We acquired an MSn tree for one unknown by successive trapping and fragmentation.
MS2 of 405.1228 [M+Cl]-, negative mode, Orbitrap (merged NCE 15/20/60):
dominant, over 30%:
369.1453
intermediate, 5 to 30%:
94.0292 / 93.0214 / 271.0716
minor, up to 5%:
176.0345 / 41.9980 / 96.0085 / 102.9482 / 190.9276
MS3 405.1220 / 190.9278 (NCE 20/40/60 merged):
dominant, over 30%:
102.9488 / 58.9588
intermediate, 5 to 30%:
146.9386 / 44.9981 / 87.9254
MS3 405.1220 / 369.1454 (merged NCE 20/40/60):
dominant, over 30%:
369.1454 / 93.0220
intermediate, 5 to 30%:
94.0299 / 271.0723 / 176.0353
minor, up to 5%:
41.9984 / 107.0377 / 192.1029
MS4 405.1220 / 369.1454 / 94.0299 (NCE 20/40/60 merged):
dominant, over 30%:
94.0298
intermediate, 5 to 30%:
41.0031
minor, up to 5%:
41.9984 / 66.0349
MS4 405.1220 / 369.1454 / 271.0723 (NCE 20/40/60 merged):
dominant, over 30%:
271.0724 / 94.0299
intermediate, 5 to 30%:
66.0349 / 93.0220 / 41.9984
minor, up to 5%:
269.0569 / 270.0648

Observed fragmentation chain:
C20H22ClN2O5-, minus ClH gives C20H21N2O5-, minus C15H17NO4 gives C5H4NO-
C20H22ClN2O5-, minus ClH gives C20H21N2O5-, minus C6H10O gives C14H11N2O4-
Molecular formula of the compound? C20H22N2O5
Deduced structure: COC(=O)c1ccc(NC(=O)c2ccnc(OCC3CCOCC3)c2)cc1
